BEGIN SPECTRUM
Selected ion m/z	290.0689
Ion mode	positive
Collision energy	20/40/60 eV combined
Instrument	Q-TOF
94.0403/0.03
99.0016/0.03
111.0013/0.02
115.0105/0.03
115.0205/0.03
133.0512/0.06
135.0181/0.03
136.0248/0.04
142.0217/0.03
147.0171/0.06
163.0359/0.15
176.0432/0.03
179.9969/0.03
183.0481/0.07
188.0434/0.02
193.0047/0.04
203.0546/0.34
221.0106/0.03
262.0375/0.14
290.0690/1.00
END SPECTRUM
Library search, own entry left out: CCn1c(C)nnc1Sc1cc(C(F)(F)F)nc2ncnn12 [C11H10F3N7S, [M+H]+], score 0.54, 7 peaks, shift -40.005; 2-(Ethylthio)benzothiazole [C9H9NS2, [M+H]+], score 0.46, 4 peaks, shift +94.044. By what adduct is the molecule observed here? [M+H]+. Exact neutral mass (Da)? 289.0609. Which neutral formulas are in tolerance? C11H16Cl2F3N (+1.5 ppm), C9H9F2N5O4 (-2.2 ppm), C10H10F3N5S (+2.5 ppm), C10H13FN3O4P (-4.0 ppm), C8H16FNO7S (-5.3 ppm); 42 CHNOPSFCl formulas within 10 ppm. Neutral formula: C10H10F3N5S. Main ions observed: 262.0375 C8H7F3N5S+; 147.0171 C5H2F3N2+. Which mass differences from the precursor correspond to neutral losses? C2H4 (ethylene) to 262.0375. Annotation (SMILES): CCn1c(C)nnc1Sc1nccc(C(F)(F)F)n1. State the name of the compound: 2-[(4-ethyl-5-methyl-4H-1,2,4-triazol-3-yl)sulfanyl]-4-(trifluoromethyl)pyrimidine.
